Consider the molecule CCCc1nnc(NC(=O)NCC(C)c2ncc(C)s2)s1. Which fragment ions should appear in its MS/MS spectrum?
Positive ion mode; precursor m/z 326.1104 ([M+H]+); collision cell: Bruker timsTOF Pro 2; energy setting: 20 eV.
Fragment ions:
m/z 326.1117  0.02; 185.0555  0.05; 183.0594  1.00; 170.0386  0.16; 157.0799  0.62; 144.0596  0.32; 140.0533  0.04; 128.0533  0.05.
